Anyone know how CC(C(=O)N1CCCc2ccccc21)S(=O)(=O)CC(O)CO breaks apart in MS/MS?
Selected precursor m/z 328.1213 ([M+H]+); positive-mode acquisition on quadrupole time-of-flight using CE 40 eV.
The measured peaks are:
106.066=48 (C7H8N+)
132.081=65 (C9H10N+)
133.089=59 (C9H11N+)
134.097=64 (C9H12N+)
160.076=58 (C10H10NO+)
188.107=90 (C12H14NO+)
189.115=100 (C12H15NO+)
CCS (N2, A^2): 169.5
